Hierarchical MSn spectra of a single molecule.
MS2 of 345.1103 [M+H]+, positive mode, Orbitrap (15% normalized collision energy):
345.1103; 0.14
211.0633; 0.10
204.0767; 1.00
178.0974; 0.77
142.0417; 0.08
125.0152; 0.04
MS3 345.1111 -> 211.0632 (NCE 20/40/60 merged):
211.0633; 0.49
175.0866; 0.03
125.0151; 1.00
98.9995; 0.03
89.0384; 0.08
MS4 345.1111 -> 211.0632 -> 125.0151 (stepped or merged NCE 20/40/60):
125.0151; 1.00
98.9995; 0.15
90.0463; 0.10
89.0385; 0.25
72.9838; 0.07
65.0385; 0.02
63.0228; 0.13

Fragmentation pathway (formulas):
C17H18ClN4O2+ -(C7H6N2O)-> C10H12ClN2O+ -(C3H6N2O)-> C7H6Cl+
{"formula": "C17H17ClN4O2", "smiles": "O=C(NCCn1cc(-c2ccoc2)cn1)NCc1ccc(Cl)cc1"}
